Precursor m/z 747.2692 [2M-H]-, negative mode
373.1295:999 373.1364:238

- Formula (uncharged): C21H18N4O3
- Instrument: Bruker timsTOF Pro 2
- CE: 20 eV
- Collision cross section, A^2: 276.4
